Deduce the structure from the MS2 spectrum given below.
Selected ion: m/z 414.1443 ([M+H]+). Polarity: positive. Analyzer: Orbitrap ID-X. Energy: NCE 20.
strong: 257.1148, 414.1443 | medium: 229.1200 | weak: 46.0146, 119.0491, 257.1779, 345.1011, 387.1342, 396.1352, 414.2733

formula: C19H20ClN7O2
smiles: COc1ccc(Cl)cc1NC(=O)C1CCCN(c2cc(-n3cncn3)ncn2)C1
